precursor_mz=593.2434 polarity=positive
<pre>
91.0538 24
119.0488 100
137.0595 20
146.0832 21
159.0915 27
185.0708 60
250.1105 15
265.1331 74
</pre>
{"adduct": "[M+NH4]+", "candidate_formulas": "C31H33N3O6S (+1.0 ppm), C30H35ClFNO7 (+1.7 ppm), C19H42ClF3N5O3PS2 (-2.0 ppm), C27H26F5N7O2 (+4.8 ppm); 266 CHNOPSFCl formulas within 5 ppm", "formula": "C31H33N3O6S", "fragments": "185.0708 C11H9N2O+, 159.0915 C10H11N2+, 146.0832 C9H10N2+, 119.0488 C8H7O+, 91.0538 C7H7+", "diagnostic_ions": "91.0538 = benzyl/tropylium", "class": "Benzenoids > Benzene and substituted derivatives > Benzenesulfonamides", "groups": "amide; methoxy; sulfonamide; carbamate; benzene ring; indole", "smiles": "COc1cc(C(=O)NS(=O)(=O)c2ccccc2C)ccc1Cc1cn(C)c2ccc(NC(=O)OC3CCCC3)cc12", "name": "zafirlukast", "instrument": "Orbitrap ID-X", "collision_energy": "NCE 60%"}
